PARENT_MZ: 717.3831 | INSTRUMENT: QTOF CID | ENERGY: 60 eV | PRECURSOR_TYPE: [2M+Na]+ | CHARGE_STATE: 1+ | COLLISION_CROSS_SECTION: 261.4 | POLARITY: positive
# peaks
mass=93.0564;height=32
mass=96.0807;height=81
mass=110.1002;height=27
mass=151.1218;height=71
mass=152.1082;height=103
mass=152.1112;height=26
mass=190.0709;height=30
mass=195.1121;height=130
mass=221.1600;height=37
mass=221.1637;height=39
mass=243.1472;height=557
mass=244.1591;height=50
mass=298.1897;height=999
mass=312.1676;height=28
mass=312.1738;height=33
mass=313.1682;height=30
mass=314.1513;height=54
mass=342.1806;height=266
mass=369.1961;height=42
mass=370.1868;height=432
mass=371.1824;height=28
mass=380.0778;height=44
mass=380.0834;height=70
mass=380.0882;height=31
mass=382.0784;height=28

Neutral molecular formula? C17H25N5O3
Precursor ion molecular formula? C34H50N10NaO6+
Give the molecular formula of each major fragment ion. 243.1472 C13H20N2NaO+, 221.1637 C13H21N2O+, 152.1082 C9H14NO+, 151.1218 C9H15N2+, 96.0807 C6H10N+
IHD? 8
Anyone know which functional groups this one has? ester; methoxy; tertiary amine; pyrrolidine
Structure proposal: COC(=O)c1cn(C2CCN(C(C)c3ncc(C(C)(C)C)o3)C2)nn1
